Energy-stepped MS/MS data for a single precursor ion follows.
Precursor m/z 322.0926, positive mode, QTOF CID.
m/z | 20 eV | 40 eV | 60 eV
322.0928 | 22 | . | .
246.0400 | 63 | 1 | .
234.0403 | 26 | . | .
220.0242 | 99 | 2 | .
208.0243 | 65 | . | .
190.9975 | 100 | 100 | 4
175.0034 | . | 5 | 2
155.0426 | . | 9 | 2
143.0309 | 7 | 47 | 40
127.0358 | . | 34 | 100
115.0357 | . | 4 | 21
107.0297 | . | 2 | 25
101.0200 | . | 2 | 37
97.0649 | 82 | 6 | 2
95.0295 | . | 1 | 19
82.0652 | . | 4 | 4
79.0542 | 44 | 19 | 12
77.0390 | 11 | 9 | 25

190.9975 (C7H5F2O2S+) dominates at low energy and 127.0358 (C7H5F2+) at high energy.
{"adduct": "[M+H]+", "fragments": "246.0400 C10H10F2NO2S+, 234.0403 C9H10F2NO2S+, 220.0242 C8H8F2NO2S+, 208.0243 C7H8F2NO2S+, 190.9975 C7H5F2O2S+, 127.0358 C7H5F2+, 115.0357 C6H5F2+, 107.0297 C7H4F+", "formula": "C13H17F2NO4S", "smiles": "Cc1cc(F)c(S(=O)(=O)NCC2CCC(CO)O2)c(F)c1"}
